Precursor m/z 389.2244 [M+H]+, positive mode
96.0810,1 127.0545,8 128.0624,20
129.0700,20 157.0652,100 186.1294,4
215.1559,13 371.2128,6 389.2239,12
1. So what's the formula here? C22H29FN2O3
2. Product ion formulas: 371.2128 C22H28FN2O2+, 215.1559 C11H20FN2O+, 186.1294 C10H17FNO+, 157.0652 C11H9O+, 129.0700 C10H9+, 128.0624 C10H8+, 127.0545 C10H7+
3. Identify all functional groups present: amide, alcohol, benzene ring, piperidine
4. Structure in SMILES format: CC(C)C(F)C(=O)NCC1(O)CCN(C(=O)c2ccc3c(c2)CCC=C3)CC1
5. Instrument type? Bruker timsTOF Pro 2
6. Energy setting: stepped 20/40/60 eV
7. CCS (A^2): 203.1
